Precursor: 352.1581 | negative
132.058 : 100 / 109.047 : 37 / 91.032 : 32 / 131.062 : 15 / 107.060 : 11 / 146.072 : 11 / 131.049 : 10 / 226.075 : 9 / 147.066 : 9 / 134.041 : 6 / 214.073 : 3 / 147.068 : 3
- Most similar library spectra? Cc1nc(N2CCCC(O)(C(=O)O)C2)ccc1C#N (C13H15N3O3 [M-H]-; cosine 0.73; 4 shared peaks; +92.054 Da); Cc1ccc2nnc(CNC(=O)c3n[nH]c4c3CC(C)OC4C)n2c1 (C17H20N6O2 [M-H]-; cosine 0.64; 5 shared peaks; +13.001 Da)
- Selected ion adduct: [M-H]-
- What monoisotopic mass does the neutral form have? 353.1652
- Possible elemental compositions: C19H20FN5O (+0.5 ppm), C18H25ClFN3O (-4.6 ppm), C15H26ClF2N3O2 (-7.9 ppm); 46 CHNOPSFCl formulas within 10 ppm
- From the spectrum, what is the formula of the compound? C19H20FN5O
- Give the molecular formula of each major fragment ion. 146.072 C8H8N3-; 131.049 C9H7O-; 109.047 C7H6F-
- Give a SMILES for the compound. Cc1cn2nc(NC3CCN(C(=O)c4ccc(F)c(C)c4)C3)ccc2n1
- State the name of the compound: 1-(4-fluoro-3-methylbenzoyl)-N-{2-methylimidazo[1,2-b]pyridazin-6-yl}pyrrolidin-3-amine
- Instrument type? Bruker timsTOF Pro 2
- Collision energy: 60 eV
- Collision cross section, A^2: 187.7
